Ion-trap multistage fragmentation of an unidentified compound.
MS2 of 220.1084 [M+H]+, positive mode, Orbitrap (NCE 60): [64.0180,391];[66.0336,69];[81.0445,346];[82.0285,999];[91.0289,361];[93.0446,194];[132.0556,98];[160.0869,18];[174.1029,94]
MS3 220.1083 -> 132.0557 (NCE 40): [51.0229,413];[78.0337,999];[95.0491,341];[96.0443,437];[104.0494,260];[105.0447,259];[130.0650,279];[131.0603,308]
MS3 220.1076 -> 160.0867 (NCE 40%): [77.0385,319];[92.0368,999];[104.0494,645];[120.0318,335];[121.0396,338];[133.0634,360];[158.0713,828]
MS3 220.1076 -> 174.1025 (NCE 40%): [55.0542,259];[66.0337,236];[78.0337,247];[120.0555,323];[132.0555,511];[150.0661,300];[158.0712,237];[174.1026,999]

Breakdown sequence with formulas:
C11H14N3O2+ -(C4H8O2)-> C7H6N3+
C11H14N3O2+ -(C2H4O2)-> C9H10N3+
C11H14N3O2+ -(CH2O2)-> C10H12N3+
Formula	C11H13N3O2
Smiles	CC(C)Cc1nnc2c(C(=O)O)cccn12
